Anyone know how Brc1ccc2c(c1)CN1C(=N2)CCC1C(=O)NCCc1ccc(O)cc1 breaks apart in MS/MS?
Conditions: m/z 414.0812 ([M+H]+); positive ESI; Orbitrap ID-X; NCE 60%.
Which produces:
strong (>30%): 249.003 [C11H10BrN2+]
medium (5-30%): 221.979 [C9H7BrN2+] 250.011 [C11H11BrN2+] 169.076 [C11H9N2+] 170.084 [C11H10N2+] 121.065 [C8H9O+] 183.976 [C7H7BrN+]
weak (<5%): 207.976 [C9H7BrN+] 143.073 [C10H9N+] 267.014 414.083 [C20H21BrN3O2+] 294.025 [C12H13BrN3O+]
